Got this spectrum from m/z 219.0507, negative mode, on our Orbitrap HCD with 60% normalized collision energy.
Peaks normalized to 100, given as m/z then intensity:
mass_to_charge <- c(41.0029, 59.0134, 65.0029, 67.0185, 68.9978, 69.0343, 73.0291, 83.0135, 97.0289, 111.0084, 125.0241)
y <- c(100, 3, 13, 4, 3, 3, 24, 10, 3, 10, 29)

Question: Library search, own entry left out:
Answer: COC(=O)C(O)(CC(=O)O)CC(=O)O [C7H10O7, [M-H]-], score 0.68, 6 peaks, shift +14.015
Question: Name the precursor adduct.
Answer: [M-H]-
Question: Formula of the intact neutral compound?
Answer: C8H12O7
Question: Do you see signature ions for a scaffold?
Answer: 59.0134 = acetate or sugar cross-ring ion
Question: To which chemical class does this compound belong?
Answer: Organic acids and derivatives > Carboxylic acids and derivatives > Tricarboxylic acids and derivatives
Question: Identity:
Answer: dimethyl
Question: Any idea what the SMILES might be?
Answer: COC(=O)CC(O)(CC(=O)O)C(=O)OC
